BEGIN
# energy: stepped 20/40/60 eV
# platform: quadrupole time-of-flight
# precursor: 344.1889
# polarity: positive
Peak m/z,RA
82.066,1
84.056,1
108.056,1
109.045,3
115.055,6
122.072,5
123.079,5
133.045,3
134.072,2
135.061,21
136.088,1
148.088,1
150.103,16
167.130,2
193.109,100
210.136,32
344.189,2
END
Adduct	[M+H]+
Neutral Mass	343.1808
Precursor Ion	C18H23FN5O+
Fragments	210.136 C9H16N5O+; 193.109 C9H13N4O+; 135.061 C9H8F+
Diagnostic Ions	109.045 = fluorobenzyl
Formula	C18H22FN5O
Rdbe	10
Groups	urea, benzene ring, piperidine, aryl fluoride
Smiles	Cn1cnnc1C1CCN(C(=O)NC2CCc3c(F)cccc32)CC1
Name	N-(4-fluoro-2,3-dihydro-1H-inden-1-yl)-4-(4-methyl-4H-1,2,4-triazol-3-yl)piperidine-1-carboxamide
